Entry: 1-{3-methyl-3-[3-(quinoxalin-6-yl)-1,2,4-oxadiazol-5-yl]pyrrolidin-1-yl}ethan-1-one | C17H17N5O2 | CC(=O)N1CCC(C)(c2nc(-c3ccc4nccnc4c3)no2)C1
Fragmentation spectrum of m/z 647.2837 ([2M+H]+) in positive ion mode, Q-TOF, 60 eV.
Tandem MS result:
# HIGH
84.0814 [C5H10N+] / 282.1360 [C15H16N5O+] / 324.1463 [C17H18N5O2+]
# MID
112.0762 [C6H10NO+] / 126.0926 [C7H12NO+] / 171.0676 [C9H7N4+] / 225.1141 [C13H13N4+]
Collision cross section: 228.8
